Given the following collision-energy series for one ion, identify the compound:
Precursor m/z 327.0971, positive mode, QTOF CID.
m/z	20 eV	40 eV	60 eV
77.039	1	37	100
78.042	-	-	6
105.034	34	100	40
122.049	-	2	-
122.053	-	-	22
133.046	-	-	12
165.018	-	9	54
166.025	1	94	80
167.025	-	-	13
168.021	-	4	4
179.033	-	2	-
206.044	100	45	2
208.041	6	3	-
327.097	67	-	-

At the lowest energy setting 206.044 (C11H9FNS+) is the base peak; at the highest, 77.039 (C6H5+) is.
{"adduct": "[M+H]+", "formula": "C18H15FN2OS", "smiles": "Cc1sc(CNC(=O)c2ccccc2)nc1-c1ccc(F)cc1"}
